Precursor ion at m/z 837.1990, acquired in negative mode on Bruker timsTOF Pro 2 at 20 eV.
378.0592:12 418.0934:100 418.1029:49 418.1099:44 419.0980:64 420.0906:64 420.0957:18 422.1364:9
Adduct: [2M-H]-. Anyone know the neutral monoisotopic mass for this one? 419.1037. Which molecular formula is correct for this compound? C23H18ClN3O3.
